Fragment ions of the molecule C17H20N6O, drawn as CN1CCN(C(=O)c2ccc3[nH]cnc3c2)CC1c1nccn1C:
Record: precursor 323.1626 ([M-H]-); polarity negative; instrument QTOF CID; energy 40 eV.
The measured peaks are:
323.1639 <100%> [C17H19N6O-], 307.1310 <10%> [C16H15N6O-], 241.1105 <38%> [C13H13N4O-], 226.0852 <13%> [C12H10N4O-], 225.0791 <26%> [C12H9N4O-], 172.0515 <17%> [C9H6N3O-], 144.0333 <28%>, 116.0384 <73%> [C7H4N2-]
Ion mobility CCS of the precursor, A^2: 176.0
